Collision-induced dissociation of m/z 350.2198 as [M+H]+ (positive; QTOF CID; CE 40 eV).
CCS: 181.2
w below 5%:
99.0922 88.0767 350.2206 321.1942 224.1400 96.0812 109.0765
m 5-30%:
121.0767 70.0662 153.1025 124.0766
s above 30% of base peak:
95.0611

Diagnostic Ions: 70.0662 = pyrrolinium (proline/pyrrolidine immonium)
Formula: C17H27N5O3
Rdbe: 7
Smiles: COCCN(Cc1ccnn1C)C(=O)C1CC(=O)N(C2CN(C)C2)C1
